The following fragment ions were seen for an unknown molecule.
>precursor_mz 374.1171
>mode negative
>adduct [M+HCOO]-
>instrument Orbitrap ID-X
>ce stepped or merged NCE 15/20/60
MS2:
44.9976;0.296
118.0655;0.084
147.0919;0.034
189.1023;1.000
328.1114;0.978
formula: C17H19N3O2S
smiles: CC(=O)N1CCc2ccc(NC(=O)NCc3cccs3)cc2C1
